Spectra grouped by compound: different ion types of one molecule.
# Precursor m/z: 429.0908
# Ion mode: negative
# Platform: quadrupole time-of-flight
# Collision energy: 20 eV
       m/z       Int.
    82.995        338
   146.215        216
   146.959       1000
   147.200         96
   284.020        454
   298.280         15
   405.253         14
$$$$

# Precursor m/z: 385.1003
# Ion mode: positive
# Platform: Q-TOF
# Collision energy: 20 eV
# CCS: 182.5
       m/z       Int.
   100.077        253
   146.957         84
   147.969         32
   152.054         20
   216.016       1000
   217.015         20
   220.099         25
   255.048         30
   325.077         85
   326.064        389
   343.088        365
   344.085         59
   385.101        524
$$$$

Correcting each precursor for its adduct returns 384.0926 from 429.0908 as [M+HCOO]-; 384.0930 from 385.1003 as [M+H]+.
1. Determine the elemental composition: C15H20N4O4S2
2. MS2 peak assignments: from the [M+HCOO]- precursor, 146.959 C4H3O2S2-; 82.995 C4H3S-
3. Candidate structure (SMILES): CC(=O)NC(C)(C)c1noc(C2CCCN2S(=O)(=O)c2cccs2)n1
